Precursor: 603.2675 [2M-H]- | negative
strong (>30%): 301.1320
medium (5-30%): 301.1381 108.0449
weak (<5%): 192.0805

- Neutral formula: C15H18N4O3
- Assign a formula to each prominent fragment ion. 301.1320 C15H17N4O3-; 108.0449 C6H6NO-
- Compute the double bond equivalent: 9
- What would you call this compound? 6-hydroxy-2-methyl-N-[(2R,3S)-2-(1-methyl-1H-pyrazol-4-yl)oxolan-3-yl]pyridine-3-carboxamide
- Structural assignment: Cc1nc(O)ccc1C(=O)NC1CCOC1c1cnn(C)c1
- MS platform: Bruker timsTOF Pro 2
- Energy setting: 40 eV
- Collision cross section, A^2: 244.0
